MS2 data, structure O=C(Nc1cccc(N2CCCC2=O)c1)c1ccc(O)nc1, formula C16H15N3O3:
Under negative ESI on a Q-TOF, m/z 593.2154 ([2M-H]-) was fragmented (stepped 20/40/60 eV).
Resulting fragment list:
m/z Abund Ion
94.0303 94 C5H4NO-
296.1041 999 C16H14N3O3-
